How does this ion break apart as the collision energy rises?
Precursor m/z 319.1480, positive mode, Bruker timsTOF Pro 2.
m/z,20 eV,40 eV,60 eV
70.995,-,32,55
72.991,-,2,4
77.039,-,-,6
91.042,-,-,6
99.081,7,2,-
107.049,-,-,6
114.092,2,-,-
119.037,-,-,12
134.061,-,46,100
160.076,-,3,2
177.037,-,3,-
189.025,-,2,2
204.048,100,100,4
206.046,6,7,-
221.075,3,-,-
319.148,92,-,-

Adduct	[M+H]+
Fragments	204.048 C11H10NOS+
Formula	C17H22N2O2S
Smiles	COc1cccc(-c2nc(CNC(C)C3CCCO3)cs2)c1
Name	{[2-(3-methoxyphenyl)-1,3-thiazol-4-yl]methyl}[1-(oxolan-2-yl)ethyl]amine
